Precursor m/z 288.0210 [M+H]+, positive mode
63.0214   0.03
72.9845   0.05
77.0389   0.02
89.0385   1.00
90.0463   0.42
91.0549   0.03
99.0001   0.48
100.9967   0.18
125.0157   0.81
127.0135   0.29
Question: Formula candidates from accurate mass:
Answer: C10H10ClN3O3S (+2.0 ppm), C8H12ClFNO5P (+4.0 ppm), C9H7F2N5S2 (+9.2 ppm); 47 CHNOPSFCl formulas within 10 ppm
Question: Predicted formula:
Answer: C10H10ClN3O3S
Question: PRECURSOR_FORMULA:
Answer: C10H11ClN3O3S+
Question: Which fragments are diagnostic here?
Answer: 125.0157 = chlorobenzyl
Question: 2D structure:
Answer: Cc1ccc(Cl)c(S(=O)(=O)Nc2nonc2C)c1
Question: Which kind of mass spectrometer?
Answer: Bruker timsTOF Pro 2
Question: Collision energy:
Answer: 60 eV
Question: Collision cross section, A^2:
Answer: 156.1
